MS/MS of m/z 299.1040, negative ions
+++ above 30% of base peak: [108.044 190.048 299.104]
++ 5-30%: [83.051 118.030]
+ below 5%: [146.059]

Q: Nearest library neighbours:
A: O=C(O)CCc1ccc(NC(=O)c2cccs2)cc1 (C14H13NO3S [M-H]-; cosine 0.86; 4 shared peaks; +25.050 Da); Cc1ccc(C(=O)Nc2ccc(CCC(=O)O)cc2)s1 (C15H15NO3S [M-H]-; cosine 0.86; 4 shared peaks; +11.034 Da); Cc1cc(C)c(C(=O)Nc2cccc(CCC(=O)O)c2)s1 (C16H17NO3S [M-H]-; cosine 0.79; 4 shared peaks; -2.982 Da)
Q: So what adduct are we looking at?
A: [M-H]-
Q: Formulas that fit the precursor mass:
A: C8H18ClFN6O3 (-0.1 ppm), C16H16N2O4 (+0.9 ppm), C14H13FN6O (-7.4 ppm), C9H21N2O7P (+8.8 ppm), C16H17ClN4 (-9.7 ppm); 43 CHNOPSFCl formulas within 10 ppm
Q: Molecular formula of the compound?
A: C16H16N2O4
Q: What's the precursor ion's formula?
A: C16H15N2O4-
Q: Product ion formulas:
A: 118.030 C7H4NO-, 108.044 C6H6NO-
Q: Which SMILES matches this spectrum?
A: O=C(O)CCc1ccc(NC(=O)c2cc(C3CC3)on2)cc1
Q: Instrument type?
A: Bruker timsTOF Pro 2
Q: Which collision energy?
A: 20/40/60 eV combined
Q: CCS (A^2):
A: 168.5
